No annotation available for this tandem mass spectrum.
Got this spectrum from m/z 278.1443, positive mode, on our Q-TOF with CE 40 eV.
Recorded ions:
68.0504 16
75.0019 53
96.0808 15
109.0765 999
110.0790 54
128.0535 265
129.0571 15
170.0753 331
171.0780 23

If [M+H]+ is correct, the neutral compound is 278.1443 - 1.0073 = 277.1370 Da.
Mass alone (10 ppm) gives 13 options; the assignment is C13H19N5S, error +3.3 ppm, RDBE 7.
Peak-by-peak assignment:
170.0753 C7H12N3S+, loss of C6H8N2
109.0765 C6H9N2+, loss of C7H11N3S
Compound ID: 3-cyclopentyl-N-[(4,5-dimethyl-1H-imidazol-2-yl)methyl]-1,2,4-thiadiazol-5-amine; molecular formula C13H19N5S; SMILES Cc1nc(CNc2nc(C3CCCC3)ns2)[nH]c1C
